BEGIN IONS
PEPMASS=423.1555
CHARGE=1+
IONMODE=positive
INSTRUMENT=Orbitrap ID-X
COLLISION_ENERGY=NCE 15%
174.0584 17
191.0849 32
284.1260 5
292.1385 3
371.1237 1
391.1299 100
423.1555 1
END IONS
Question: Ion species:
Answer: [M+H]+
Question: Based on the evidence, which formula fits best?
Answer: C18H25F3N2O4S
Question: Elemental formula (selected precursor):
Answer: C18H26F3N2O4S+
Question: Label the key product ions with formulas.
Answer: 391.1299 C17H22F3N2O3S+, 284.1260 C15H17F3NO+, 191.0849 C7H15N2O2S+, 174.0584 C7H12NO2S+
Question: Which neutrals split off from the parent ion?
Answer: CH4O (methanol) to 391.1299
Question: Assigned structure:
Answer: COC1(CNC(=O)CCc2ccc(C(F)(F)F)cc2)CCN(S(C)(=O)=O)CC1
